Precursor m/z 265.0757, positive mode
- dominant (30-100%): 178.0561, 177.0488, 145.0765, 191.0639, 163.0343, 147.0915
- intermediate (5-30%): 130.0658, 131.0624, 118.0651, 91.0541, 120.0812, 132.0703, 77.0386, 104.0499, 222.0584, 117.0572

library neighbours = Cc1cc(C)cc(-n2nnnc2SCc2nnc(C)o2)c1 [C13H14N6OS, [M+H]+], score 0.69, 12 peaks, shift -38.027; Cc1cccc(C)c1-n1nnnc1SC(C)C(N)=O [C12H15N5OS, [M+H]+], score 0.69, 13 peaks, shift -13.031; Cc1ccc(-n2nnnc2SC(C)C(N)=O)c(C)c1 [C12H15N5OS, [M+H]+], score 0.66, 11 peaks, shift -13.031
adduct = [M+H]+
formula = C11H12N4O2S
diagnostic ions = 77.0386 = phenyl
rdbe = 8
smiles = Cc1ccc(C)c(-n2nnnc2SCC(=O)O)c1
instrument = Bruker timsTOF Pro 2
collision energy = 20/40/60 eV combined
ccs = 155.5
